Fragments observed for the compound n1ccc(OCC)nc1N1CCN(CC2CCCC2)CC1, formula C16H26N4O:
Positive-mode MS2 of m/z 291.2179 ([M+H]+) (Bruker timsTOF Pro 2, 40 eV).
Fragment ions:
95.0240 3 C4H3N2O+
96.0445 4
126.1283 6 C8H16N+
138.0666 100 C6H8N3O+
164.0821 25 C8H10N3O+
166.0978 17 C8H12N3O+
